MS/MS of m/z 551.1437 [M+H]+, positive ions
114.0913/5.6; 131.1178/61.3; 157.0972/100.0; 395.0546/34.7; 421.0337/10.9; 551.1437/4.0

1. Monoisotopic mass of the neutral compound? 550.1369
2. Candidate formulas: C35H20ClFN4 (+0.7 ppm), C25H23FN8O2S2 (-0.9 ppm), C15H29F2N8O6PS2 (+1.3 ppm), C21H23ClF4N6O5 (+1.8 ppm), C29H21F3N2O6 (+2.3 ppm); 359 CHNOPSFCl formulas within 5 ppm
3. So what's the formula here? C25H23FN8O2S2
4. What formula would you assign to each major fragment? 421.0337 C19H10FN6OS2+, 395.0546 C18H12FN6S2+, 157.0972 C7H13N2O2+, 131.1178 C6H15N2O+, 114.0913 C6H12NO+
5. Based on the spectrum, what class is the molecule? Organoheterocyclic compounds > Diazines > Pyridazines and derivatives
6. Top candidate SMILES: O=C(NCCN1CCOCC1)Nc1nc2ccc(Sc3nnc4ccc(-c5ccc(F)cc5)nn34)cc2s1
7. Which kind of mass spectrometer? Orbitrap ID-X
8. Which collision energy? NCE 20%
